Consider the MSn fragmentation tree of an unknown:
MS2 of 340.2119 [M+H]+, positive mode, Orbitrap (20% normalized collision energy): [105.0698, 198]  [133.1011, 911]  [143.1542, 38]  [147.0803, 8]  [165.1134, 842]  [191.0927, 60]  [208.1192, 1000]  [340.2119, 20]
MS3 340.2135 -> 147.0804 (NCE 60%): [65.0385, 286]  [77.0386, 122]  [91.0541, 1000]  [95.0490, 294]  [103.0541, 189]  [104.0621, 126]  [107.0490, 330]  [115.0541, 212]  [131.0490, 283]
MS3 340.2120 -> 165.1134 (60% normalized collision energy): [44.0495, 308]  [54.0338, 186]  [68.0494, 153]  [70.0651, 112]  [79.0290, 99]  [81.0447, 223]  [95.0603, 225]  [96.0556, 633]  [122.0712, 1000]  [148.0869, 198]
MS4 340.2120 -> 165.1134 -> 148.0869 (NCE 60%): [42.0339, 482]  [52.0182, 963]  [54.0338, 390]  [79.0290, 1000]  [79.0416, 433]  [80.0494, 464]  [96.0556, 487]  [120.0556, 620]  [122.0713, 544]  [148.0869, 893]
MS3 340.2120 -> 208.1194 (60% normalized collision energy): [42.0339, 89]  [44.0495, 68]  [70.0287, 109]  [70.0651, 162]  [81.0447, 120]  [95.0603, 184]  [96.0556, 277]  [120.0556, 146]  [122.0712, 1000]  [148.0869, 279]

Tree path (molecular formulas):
C19H26N5O+ -(C9H15N5)-> C10H11O+
C19H26N5O+ -(C11H13NO)-> C8H13N4+ -(H3N)-> C8H10N3+
C19H26N5O+ -(C10H12)-> C9H14N5O+
Neutral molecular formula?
C19H25N5O
Suggested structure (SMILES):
c1(N2CCN(C(=O)NC(CC)c3ccc(C)cc3)CC2)cccnn1
